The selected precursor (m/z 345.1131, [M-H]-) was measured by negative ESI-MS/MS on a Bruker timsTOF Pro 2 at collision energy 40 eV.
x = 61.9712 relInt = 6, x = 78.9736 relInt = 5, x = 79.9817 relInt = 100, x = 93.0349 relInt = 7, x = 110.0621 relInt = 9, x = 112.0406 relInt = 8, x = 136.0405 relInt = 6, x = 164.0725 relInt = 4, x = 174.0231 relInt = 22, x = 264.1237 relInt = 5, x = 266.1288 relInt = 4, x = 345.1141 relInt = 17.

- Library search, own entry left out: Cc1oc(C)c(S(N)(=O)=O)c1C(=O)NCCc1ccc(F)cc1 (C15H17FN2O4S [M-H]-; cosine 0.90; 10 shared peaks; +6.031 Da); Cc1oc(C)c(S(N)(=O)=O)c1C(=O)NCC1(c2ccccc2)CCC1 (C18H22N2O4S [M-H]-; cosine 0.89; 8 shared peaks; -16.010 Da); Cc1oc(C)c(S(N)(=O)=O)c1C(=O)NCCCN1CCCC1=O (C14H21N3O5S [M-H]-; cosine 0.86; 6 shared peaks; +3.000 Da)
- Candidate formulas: C14H22N2O6S (+1.5 ppm), C15H20F6S (+4.0 ppm), C10H13F3N10O (-6.4 ppm); 89 CHNOPSFCl formulas within 10 ppm
- Anyone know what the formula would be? C14H22N2O6S
- SMILES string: O1CCCC(O)(CCNC(=O)c2c(C)oc(C)c2S(N)(=O)=O)C1
